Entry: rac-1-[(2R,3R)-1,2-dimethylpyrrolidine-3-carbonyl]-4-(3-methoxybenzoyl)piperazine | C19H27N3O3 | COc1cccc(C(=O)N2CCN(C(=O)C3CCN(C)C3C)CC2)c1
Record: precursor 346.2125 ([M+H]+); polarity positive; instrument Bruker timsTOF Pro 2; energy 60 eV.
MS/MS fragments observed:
• 69.0336 / 281
• 69.0697 / 102
• 77.0386 / 646
• 92.0259 / 329
• 96.0808 / 225
• 98.0969 / 359
• 107.0494 / 1000
• 135.0447 / 977
Ion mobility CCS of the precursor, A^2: 183.4
